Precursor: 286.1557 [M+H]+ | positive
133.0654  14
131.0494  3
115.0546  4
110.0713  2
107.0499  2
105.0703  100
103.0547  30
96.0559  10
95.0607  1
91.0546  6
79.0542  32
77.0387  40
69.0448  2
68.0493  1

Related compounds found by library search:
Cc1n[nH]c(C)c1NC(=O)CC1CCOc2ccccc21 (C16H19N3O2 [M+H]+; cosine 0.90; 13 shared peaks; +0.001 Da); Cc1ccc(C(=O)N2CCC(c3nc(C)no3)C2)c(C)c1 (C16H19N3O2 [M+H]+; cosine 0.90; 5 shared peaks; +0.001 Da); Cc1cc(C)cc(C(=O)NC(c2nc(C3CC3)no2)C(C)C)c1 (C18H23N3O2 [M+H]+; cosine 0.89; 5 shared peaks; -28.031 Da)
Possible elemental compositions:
C16H19N3O2 (+2.4 ppm), C15H24ClNO2 (-4.0 ppm), C8H24ClN7S (-6.4 ppm), C11H19F4N3O (+7.0 ppm); 20 CHNOPSFCl formulas within 10 ppm
State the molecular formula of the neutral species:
C16H19N3O2
Assign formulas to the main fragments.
105.0703 C8H9+, 79.0542 C6H7+, 77.0387 C6H5+
Which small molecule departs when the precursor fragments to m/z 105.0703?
C8H11N3O2
Report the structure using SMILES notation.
c1nn(CC)cc1NC(=O)CC1CCOc2ccccc21
MS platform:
Bruker timsTOF Pro 2
CE:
60 eV
CCS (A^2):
168.3
